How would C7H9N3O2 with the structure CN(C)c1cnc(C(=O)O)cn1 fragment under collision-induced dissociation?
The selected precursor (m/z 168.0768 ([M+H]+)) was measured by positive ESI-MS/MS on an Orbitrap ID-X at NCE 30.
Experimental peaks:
```text
80.0368;43
95.0603;999
99.0112;28
140.0818;332
150.0662;114
168.0769;227
```
